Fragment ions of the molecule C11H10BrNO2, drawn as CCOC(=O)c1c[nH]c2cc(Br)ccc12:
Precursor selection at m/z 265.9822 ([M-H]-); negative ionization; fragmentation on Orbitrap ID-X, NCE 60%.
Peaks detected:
above 30% of base peak: 78.9183 [Br-] 193.9603 [C8H5BrN-]
5-30%: 192.9525 [C8H4BrN-]
below 5%: 219.9395 [C9H3BrNO-] 237.9501 [C9H5BrNO2-]
